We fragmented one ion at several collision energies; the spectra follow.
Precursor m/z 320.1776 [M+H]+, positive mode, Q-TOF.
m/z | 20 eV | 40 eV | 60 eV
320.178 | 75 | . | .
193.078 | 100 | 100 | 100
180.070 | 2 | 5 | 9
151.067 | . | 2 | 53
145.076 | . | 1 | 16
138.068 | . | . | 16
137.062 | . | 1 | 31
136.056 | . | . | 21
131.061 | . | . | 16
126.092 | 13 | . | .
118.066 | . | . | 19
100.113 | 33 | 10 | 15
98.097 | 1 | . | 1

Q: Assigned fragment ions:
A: 193.078 C10H10FN2O+; 151.067 C8H8FN2+; 145.076 C9H9N2+; 136.056 C8H7FN+; 126.092 C7H12NO+; 118.066 C8H8N+; 100.113 C6H14N+
Q: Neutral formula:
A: C17H22FN3O2
Q: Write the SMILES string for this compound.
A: O=C1CCc2cc(NCC(=O)N3CCCCCC3)c(F)cc2N1
